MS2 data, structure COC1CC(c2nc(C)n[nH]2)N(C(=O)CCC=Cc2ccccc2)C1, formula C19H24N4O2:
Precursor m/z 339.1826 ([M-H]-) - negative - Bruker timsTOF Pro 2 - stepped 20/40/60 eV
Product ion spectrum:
mz <- c(107.036, 122.072, 132.057, 147.067, 149.083, 181.110, 307.157, 339.184)
i <- c(4, 15, 4, 5, 20, 100, 5, 60)
